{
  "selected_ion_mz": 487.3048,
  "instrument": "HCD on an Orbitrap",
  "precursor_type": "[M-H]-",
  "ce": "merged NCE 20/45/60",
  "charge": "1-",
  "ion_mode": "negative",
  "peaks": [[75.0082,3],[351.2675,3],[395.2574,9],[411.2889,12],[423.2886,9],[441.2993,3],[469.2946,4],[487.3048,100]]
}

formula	C29H44O6
smiles	CC1(C)CCC2(C(=O)O)CCC3=C(CCC4C3(C)CCC3C4(C)CC(O)C(O)C3(C)C(=O)O)C2C1
name	Polygalic acid
